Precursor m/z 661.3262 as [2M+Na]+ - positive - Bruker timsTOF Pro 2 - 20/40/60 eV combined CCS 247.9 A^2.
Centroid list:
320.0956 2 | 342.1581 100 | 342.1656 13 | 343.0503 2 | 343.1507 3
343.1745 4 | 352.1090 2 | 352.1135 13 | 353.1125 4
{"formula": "C17H22FN3O2", "rdbe": "8"}
